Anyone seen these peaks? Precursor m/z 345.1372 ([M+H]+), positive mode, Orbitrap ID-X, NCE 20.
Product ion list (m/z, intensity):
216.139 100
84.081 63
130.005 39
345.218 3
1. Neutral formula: C19H21ClN2O2
2. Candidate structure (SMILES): c1(OC2CCN(C(=O)CCc3ccccc3)CC2)ccncc1Cl
